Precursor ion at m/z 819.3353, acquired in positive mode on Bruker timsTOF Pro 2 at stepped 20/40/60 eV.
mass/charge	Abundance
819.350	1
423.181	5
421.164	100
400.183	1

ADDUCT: [2M+Na]+
FORMULA: C24H22N4O2
PRECURSOR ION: C48H44N8NaO4+
